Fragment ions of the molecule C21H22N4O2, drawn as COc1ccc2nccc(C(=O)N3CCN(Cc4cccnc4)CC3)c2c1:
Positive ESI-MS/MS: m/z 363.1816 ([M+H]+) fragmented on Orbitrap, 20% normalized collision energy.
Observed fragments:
363.181	100	C21H23N4O2+
94.065	38	C6H8N+
270.124	34	C15H16N3O2+
186.055	18	C11H8NO2+
